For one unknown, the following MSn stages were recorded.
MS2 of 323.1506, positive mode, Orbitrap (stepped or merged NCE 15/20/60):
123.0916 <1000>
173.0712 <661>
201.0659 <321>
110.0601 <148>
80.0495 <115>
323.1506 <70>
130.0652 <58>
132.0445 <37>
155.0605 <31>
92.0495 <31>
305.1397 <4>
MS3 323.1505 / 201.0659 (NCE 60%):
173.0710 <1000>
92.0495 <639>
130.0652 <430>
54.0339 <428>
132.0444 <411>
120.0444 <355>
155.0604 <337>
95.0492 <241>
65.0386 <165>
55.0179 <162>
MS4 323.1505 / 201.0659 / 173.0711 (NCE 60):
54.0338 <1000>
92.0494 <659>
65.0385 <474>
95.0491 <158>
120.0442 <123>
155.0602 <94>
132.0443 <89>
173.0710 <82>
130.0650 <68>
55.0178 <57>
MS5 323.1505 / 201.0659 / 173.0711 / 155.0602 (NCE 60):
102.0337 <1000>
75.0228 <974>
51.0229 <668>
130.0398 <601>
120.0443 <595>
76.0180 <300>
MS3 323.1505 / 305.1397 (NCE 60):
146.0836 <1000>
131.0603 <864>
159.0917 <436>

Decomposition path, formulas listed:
C18H19N4O2+, minus C7H10N2 gives C11H9N2O2+, minus CO gives C10H9N2O+, minus H2O gives C10H7N2+
C18H19N4O2+, minus H2O gives C18H17N4O+
adduct	[M+H]+
formula	C18H18N4O2
smiles	CN(Cc1ccccn1)C(=O)CCc1nc2ccccc2c(=O)[nH]1
name	N-methyl-3-(4-oxo-3,4-dihydroquinazolin-2-yl)-N-[(pyridin-2-yl)methyl]propanamide
